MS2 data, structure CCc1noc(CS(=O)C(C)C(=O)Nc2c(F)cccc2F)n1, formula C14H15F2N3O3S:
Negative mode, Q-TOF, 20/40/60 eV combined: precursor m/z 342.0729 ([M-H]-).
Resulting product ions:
88.0201[7.4%]
95.0256[19.5%]
110.0490[22.4%]
111.0563[6.3%]
114.0026[9.3%]
128.0322[100.0%]
157.0082[46.8%]
162.0368[2.8%]
163.0435[9.4%]
164.0513[4.1%]
169.0448[25.5%]
182.0414[2.1%]
211.0101[2.1%]
231.0171[42.5%]
342.0720[3.2%]
Collision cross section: 178.6
